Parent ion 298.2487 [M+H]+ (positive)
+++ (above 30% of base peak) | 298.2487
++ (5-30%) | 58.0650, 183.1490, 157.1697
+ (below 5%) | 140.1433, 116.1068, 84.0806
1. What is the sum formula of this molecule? C16H31N3O2
2. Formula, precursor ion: C16H32N3O2+
3. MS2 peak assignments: 183.1490 C10H19N2O+; 157.1697 C9H21N2+; 140.1433 C9H18N+; 116.1068 C6H14NO+; 58.0650 C3H8N+
4. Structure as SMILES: CC1(C)CC(NC(=O)NC2(C)CCCOC2)CC(C)(C)N1
5. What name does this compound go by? 1-(3-methyloxan-3-yl)-3-(2,2,6,6-tetramethylpiperidin-4-yl)urea
6. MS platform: Orbitrap ID-X
7. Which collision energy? NCE 20%
